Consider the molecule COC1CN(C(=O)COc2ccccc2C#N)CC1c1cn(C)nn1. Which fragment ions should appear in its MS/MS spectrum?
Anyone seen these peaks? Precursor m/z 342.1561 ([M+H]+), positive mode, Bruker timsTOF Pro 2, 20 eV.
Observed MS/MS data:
# Peak m/z;Abundance %;ion
94.065;5;C6H8N+
108.081;5;
110.070;5;C5H8N3+
123.092;4;
124.076;4;C7H10NO+
126.091;7;C7H12NO+
138.092;11;
149.071;5;C8H9N2O+
151.097;8;C7H11N4+
160.040;24;C9H6NO2+
163.087;7;C9H11N2O+
163.098;7;C8H11N4+
164.095;21;
181.098;3;
183.125;46;C8H15N4O+
209.104;50;C9H13N4O2+
282.126;3;
310.131;9;C16H16N5O2+
324.145;3;C17H18N5O2+
342.157;100;C17H20N5O3+
Collision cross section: 175.7
